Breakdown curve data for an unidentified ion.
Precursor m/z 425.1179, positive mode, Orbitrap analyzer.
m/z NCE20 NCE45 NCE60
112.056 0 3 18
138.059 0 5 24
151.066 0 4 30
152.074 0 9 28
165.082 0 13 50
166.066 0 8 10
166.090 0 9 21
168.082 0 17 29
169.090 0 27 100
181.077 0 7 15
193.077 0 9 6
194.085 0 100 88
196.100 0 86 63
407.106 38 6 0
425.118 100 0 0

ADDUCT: [M+H]+
FRAGMENTS: 407.106 C19H20FN2O5S+, 181.077 C9H10FN2O+, 168.082 C9H11FNO+, 165.082 C9H10FN2+, 151.066 C8H8FN2+, 112.056 C6H7FN+
FORMULA: C19H21FN2O6S
SMILES: CCOc1ccc(S(=O)(=O)Nc2cc(F)cc(N3CCOCC3)c2)cc1C(=O)O
